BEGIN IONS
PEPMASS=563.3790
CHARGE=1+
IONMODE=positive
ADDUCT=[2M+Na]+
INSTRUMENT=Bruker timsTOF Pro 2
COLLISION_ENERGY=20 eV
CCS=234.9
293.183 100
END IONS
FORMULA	C14H26N2O3
PRECURSOR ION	C28H52N4NaO6+
FRAGMENTS	293.183 C14H26N2NaO3+
